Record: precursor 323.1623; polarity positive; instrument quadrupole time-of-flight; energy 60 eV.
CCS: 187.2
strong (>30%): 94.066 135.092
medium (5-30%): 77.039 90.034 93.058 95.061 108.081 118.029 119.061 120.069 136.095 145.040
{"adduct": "[M+H]+", "fragments": "135.092 C8H11N2+, 120.069 C7H8N2+, 119.061 C7H7N2+, 118.029 C7H4NO+, 94.066 C6H8N+, 93.058 C6H7N+, 90.034 C6H4N+, 77.039 C6H5+", "formula": "C17H18N6O", "rdbe": "12", "name": "N-(1-methyl-4,5,6,7-tetrahydro-1H-indazol-4-yl)-4-(1H-1,2,4-triazol-1-yl)benzamide", "smiles": "n1cc2c(n1C)CCCC2NC(=O)c1ccc(-n2cncn2)cc1"}
